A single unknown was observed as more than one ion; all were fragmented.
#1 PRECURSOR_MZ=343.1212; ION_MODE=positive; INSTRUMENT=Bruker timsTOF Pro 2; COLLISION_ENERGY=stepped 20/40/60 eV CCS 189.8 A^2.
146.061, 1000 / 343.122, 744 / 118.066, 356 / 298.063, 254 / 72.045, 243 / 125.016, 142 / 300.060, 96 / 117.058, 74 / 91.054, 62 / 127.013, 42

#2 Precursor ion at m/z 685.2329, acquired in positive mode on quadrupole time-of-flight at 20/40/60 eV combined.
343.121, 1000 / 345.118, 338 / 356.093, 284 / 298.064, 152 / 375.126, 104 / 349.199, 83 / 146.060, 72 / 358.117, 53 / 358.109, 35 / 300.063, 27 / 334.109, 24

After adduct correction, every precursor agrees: 342.1139 from 343.1212 as [M+H]+; 342.1128 from 685.2329 as [2M+H]+.
{"formula": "C19H19ClN2O2", "fragments": "from the [2M+H]+ precursor, 343.121 C19H20ClN2O2+; 298.064 C17H13ClNO2+; 146.060 C9H8NO+", "name": "1-[2-(4-chlorophenyl)acetyl]-N,N-dimethyl-2,3-dihydro-1H-indole-5-carboxamide", "smiles": "c12cc(C(=O)N(C)C)ccc1N(C(=O)Cc1ccc(Cl)cc1)CC2"}
